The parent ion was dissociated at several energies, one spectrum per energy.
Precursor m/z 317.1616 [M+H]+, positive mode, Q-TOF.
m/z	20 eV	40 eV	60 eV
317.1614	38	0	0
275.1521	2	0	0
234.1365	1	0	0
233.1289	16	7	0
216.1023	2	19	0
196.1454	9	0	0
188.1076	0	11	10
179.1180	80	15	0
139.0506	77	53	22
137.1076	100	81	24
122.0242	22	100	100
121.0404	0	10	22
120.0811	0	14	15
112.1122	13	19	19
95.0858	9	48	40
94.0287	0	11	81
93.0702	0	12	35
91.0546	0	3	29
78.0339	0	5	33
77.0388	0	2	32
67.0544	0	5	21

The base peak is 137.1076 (C8H13N2+) when the collision energy is low and 122.0242 (C6H4NO2+) when it is high.
1. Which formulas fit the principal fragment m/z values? 233.1289 C13H17N2O2+; 216.1023 C13H14NO2+; 179.1180 C10H15N2O+; 139.0506 C6H7N2O2+; 137.1076 C8H13N2+; 122.0242 C6H4NO2+; 121.0404 C6H5N2O+; 120.0811 C8H10N+
2. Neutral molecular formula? C16H20N4O3
3. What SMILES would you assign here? c1cc(C(=O)NC2(c3noc(C)n3)CCCCCC2)cnc1O
